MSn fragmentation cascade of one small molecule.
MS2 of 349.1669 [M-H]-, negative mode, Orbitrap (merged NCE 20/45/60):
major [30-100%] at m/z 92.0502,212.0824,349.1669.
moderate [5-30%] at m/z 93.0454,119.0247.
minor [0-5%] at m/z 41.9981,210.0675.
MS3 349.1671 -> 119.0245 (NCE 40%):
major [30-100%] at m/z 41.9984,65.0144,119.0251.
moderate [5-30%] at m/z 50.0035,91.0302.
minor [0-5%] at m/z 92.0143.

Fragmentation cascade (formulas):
C20H21N4O2- -(C14H18N2O)-> C6H3N2O-
Formula: C20H22N4O2
Smiles: O=C(Nc1cccnc1)c1ccc(NC(=O)C2CC23CCNCC3)cc1
